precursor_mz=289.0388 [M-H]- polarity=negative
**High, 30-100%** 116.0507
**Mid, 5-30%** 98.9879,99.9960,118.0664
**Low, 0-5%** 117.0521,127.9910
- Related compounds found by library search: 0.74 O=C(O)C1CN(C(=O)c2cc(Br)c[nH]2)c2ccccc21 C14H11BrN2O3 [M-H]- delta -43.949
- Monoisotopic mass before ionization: 290.0458
- Which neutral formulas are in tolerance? C14H11ClN2O3 (+0.9 ppm), C10H12F2N4S2 (-3.7 ppm), C10H4F2N8O (-5.3 ppm), C8H11F4N2O3P (+6.0 ppm), C8H13ClF2N2O5 (-7.0 ppm); 61 CHNOPSFCl formulas within 10 ppm
- Empirical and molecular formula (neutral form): C14H11ClN2O3
- Ion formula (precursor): C14H10ClN2O3-
- Assigned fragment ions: 118.0664 C8H8N-, 116.0507 C8H6N-, 99.9960 C4H3ClN-, 98.9879 C4H2ClN-
- 2D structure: c12ccccc1N(C(=O)c1cc(Cl)c[nH]1)CC2C(=O)O
- Which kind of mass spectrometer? Bruker timsTOF Pro 2
- Which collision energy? 60 eV
- CCS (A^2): 161.6
